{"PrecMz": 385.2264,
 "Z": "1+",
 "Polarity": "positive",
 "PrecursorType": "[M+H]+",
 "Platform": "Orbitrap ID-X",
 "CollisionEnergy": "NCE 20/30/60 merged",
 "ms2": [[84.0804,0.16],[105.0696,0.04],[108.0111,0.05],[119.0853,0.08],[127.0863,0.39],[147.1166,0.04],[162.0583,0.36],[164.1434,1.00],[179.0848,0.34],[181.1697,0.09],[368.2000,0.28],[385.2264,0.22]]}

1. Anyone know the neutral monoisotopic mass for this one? 384.2195
2. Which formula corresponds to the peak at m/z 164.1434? C11H18N+
3. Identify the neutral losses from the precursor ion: H3N (ammonia) to 368.2000
4. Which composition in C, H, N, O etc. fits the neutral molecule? C18H32N4O3S
5. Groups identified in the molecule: primary amine, sulfonamide, urea, pyrrolidine
6. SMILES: CS(=O)(=O)N1CCCC1CNC(=O)NCC1(N)C2CC3CC(C2)CC1C3
